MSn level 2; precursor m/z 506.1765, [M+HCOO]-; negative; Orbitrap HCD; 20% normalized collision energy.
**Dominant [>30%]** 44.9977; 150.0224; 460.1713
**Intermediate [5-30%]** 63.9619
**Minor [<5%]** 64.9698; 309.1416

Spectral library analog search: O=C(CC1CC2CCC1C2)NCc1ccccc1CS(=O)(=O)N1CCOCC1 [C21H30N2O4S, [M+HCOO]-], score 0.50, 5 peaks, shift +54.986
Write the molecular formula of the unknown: C23H28FN3O4S
Major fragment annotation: 460.1713 C23H27FN3O4S-, 150.0224 C4H8NO3S-, 63.9619 O2S-
Which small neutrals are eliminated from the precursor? CH2O2 (formic acid from the adduct) to 460.1713
SMILES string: O=C(NCc1ccccc1CS(=O)(=O)N1CCOCC1)N1CCCC1c1ccc(F)cc1
